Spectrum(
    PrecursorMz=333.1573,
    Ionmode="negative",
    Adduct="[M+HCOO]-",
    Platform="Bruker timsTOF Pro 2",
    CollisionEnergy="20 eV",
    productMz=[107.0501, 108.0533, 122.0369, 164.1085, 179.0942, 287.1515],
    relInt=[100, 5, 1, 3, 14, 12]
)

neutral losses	CH2O2 (formic acid from the adduct) to 287.1515
formula	C15H20N4O2
smiles	C(NC(=O)Nc1cnn(C)c1)C(C)Oc1ccccc1C
